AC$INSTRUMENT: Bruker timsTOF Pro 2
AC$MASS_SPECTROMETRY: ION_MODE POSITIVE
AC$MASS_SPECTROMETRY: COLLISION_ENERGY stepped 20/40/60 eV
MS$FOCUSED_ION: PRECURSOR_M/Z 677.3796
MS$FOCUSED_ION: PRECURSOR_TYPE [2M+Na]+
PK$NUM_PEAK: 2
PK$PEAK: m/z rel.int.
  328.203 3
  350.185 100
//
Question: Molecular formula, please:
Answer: C19H25N3O2
Question: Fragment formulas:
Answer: 350.185 C19H25N3NaO2+
Question: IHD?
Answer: 9
